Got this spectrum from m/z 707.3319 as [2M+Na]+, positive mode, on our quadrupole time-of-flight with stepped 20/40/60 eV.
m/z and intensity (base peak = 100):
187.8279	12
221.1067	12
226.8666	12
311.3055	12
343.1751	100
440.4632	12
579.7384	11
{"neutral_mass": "342.1726", "formula": "C15H26N4O3S", "smiles": "CCC(C)n1nc(C(=O)N2CCN(S(C)(=O)=O)C(C)C2)cc1C"}
